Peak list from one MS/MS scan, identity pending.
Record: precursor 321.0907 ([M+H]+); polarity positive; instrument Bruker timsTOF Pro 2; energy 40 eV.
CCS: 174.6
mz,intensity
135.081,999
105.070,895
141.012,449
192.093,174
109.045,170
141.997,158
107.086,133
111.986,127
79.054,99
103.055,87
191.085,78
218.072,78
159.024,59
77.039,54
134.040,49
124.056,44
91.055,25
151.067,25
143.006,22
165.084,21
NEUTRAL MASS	320.0831
PRECURSOR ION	C15H17N2O4S+
FRAGMENTS	141.012 C5H5N2OS+, 135.081 C9H11O+, 105.070 C8H9+
DIAGNOSTIC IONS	91.055 = benzyl/tropylium, 77.039 = phenyl
FORMULA	C15H16N2O4S
RDBE	9
GROUPS	carboxylic acid, amide, methoxy, benzene ring, thiazole
SMILES	COc1ccc(C)cc1CC(=O)NCc1nc(C(=O)O)cs1
